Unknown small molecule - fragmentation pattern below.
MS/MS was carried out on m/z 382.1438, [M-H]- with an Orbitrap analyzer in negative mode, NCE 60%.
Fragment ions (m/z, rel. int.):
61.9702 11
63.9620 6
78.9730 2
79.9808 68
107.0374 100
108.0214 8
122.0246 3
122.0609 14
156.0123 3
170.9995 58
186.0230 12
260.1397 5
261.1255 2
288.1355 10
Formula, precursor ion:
C17H24N3O5S-
Fragment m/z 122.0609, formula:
C7H8NO-
Loss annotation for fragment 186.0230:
C10H16N2O2
From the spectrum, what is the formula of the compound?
C17H25N3O5S
Which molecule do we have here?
Veralipride
What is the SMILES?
C=CCN1CCCC1CNC(=O)c1cc(S(N)(=O)=O)cc(OC)c1OC
